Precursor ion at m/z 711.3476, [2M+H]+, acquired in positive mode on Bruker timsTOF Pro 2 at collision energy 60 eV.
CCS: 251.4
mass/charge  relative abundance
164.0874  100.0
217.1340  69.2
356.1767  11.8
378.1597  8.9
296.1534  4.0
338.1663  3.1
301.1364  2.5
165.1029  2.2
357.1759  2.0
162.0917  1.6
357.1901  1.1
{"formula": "C20H22FN3O2", "fragments": "356.1767 C20H23FN3O2+, 217.1340 C13H17N2O+, 164.0874 C10H11FN+", "smiles": "CC(=O)N(C)c1cccc(NC2CCCN(c3ccccc3F)C2=O)c1"}
